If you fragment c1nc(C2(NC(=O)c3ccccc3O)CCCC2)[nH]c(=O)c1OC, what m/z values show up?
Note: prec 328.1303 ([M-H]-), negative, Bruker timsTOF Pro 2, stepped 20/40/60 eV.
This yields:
328.130;100 C17H18N3O4-
313.107;7 C16H15N3O4-
234.088;8 C11H12N3O3-
208.110;72 C10H14N3O2-
193.086;66
191.082;6 C10H11N2O2-
177.066;5 C9H9N2O2-
176.059;9 C9H8N2O2-
165.091;16
149.072;22 C8H9N2O-
148.064;9 C8H8N2O-
136.040;8 C7H6NO2-
136.015;5
118.029;7 C7H4NO-
108.020;3
93.034;4 C6H5O-
CCS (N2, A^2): 192.7
